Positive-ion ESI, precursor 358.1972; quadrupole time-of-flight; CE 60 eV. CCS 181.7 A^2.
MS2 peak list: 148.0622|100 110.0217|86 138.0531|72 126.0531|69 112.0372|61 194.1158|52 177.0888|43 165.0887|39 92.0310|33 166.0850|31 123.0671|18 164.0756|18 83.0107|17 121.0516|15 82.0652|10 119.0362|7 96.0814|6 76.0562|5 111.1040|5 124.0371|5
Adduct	[M+H]+
Neutral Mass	357.1889
Fragments	148.0622 C6H6N5+, 138.0531 C5H7F3N+, 126.0531 C4H7F3N+, 112.0372 C3H5F3N+, 110.0217 C3H3F3N+
Formula	C15H22F3N7
Smiles	Cn1ncc2c(N)nc(NCCC3CCN(CC(F)(F)F)CC3)nc21
